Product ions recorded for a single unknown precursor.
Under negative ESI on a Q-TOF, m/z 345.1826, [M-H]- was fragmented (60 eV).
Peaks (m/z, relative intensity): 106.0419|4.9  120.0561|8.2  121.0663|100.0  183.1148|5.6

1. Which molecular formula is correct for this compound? C19H26N2O4
2. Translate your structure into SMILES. Cc1cc(C)cc(OCC(=O)N2CCN(C(C(=O)O)C3CC3)CC2)c1
